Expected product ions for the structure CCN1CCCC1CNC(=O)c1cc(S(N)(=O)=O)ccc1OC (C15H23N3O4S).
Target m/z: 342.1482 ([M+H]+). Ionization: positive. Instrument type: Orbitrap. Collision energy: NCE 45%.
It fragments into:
Product m/z,abundance,Ion
342.1487,0.061,C15H24N3O4S+
214.0174,0.306,C8H8NO4S+
112.1121,1.000,C7H14N+
98.0964,0.090,C6H12N+
84.0807,0.094,C5H10N+
58.0651,0.188,C3H8N+
